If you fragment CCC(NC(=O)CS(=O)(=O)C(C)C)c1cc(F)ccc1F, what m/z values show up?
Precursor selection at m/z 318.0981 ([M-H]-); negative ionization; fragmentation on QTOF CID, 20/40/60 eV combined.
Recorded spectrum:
Product m/z	RelativeIntensity	ion
63.962	3	O2S-
78.986	100	CH3O2S-
107.018	11	C3H7O2S-
121.030	45
318.099	31	C14H18F2NO3S-
CCS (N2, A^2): 178.7
